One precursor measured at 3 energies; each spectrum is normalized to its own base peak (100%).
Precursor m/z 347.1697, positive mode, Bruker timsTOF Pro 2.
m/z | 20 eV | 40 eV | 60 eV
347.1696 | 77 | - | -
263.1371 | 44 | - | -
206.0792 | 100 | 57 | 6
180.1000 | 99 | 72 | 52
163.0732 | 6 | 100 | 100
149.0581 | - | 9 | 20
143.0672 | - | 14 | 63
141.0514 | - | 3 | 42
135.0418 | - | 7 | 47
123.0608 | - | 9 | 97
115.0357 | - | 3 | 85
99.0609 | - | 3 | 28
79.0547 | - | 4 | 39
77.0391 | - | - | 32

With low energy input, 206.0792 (C9H11F3NO+) is the prominent product ion; with high energy input, 163.0732 (C8H10F3+) is.
Q: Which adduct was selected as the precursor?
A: [M+H]+
Q: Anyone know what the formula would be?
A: C15H21F3N4O2
Q: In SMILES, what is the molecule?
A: CCC(NC(=O)N1CC2CCCC2(C(F)(F)F)C1)c1noc(C)n1
